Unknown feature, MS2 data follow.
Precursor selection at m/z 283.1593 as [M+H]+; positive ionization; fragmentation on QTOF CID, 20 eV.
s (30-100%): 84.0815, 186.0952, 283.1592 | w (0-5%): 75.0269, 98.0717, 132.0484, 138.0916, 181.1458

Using [M+H]+, the arithmetic 283.1593 - 1.0073 gives 282.1520 Da for M.
Formula: C13H22N4OS, +2.1 ppm, RDBE 5 (one of 18 candidates at 10 ppm).
Here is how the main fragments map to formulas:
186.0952 C9H16NOS+, loss of C4H7N3
98.0717 C4H8N3+, loss of C9H15NOS
84.0815 C5H10N+, loss of C8H13N3OS; tetrahydropyridinium (piperidine type)
Rough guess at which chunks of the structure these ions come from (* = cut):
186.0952 *C1CCCN(C(=O)C(C)SC)C1
98.0717 *n1nc(C)nc1C
84.0815 *C1CCCN(*)C1
Result: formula C13H22N4OS, SMILES CSC(C)C(=O)N1CCCC(n2nc(C)nc2C)C1
